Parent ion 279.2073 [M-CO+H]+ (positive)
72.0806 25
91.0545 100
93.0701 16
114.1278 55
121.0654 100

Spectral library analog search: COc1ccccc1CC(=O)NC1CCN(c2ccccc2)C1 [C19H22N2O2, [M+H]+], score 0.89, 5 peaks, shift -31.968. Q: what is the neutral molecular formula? C17H26N2O3. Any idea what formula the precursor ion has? C16H27N2O2+. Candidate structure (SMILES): COc1cc(CCC(=O)N2CCC(N)CC2C)cc(OC)c1. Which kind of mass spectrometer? Bruker timsTOF Pro 2. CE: 40 eV. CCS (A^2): 169.2.
